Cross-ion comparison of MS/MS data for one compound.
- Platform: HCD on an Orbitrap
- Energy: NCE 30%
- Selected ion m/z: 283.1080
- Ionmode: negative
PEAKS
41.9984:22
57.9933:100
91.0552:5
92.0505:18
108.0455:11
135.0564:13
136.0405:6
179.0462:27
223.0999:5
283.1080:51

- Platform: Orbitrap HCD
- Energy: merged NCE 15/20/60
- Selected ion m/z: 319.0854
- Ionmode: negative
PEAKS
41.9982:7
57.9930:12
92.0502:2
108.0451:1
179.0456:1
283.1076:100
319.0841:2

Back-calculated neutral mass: 284.1153 from 283.1080 as [M-H]-, 284.1160 from 319.0854 as [M+Cl]-.
What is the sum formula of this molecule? C16H16N2O3. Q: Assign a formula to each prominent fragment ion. from the [M+Cl]- precursor, 283.1076 C16H15N2O3-, 57.9930 CNO2-, 41.9982 CNO-. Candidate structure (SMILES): O=C(NO)c1cccc(C(=O)NCCc2ccccc2)c1.
